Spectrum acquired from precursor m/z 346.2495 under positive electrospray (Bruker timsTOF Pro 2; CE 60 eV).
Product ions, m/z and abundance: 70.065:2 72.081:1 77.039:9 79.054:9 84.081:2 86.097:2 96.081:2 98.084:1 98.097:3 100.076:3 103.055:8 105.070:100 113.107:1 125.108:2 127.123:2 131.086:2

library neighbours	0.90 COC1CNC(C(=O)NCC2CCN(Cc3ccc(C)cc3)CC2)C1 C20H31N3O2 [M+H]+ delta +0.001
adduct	[M+H]+
candidate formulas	C13H31N9S (-0.3 ppm), C20H31N3O2 (+1.7 ppm), C10H29F2N9O2 (+2.9 ppm), C18H36NO3P (-3.1 ppm), C18H30F3N3 (+8.8 ppm); 15 CHNOPSFCl formulas within 10 ppm
formula	C20H31N3O2
smiles	Cc1ccccc1CN1CCCN(C(C)C(=O)N2CCOCC2)CC1
